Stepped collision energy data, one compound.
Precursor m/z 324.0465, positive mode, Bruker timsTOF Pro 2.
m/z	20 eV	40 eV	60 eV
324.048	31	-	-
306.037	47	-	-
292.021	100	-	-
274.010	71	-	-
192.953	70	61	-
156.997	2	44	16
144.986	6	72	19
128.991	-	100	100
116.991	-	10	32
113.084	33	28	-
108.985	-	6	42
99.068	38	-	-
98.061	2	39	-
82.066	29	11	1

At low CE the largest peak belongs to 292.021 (C11H12ClFNO3S+); by high CE, 128.991 (C6H3ClF+) is largest.
1. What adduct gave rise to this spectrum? [M+H]+
2. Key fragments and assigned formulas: 306.037 C12H14ClFNO3S+, 292.021 C11H12ClFNO3S+, 274.010 C11H10ClFNO2S+, 192.953 C6H3ClFO2S+, 128.991 C6H3ClF+, 113.084 C6H11NO+, 99.068 C5H9NO+, 98.061 C5H8NO+
3. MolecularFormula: C12H15ClFNO4S
4. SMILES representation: O(C)C1CC(CO)N(S(=O)(=O)c2ccc(F)cc2Cl)C1
